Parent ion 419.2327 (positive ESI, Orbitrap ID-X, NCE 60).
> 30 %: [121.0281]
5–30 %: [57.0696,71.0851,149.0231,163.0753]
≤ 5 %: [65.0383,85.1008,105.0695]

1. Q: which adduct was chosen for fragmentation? [M+H]+
2. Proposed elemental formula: C26H30N2O3
3. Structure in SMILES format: CC(C)Oc1ccc(C(=O)NCC(c2cccc3ccccc23)N2CCOCC2)cc1
